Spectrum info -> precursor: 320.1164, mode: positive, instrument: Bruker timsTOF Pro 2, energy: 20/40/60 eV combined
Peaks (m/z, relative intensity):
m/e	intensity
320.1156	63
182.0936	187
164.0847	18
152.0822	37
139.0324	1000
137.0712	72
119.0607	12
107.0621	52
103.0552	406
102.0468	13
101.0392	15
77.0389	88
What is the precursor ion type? [M+H]+
Proposed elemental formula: C16H18ClN3O2
SMILES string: CC(NC(=O)Cn1cc2c(n1)CCOC2)c1ccc(Cl)cc1
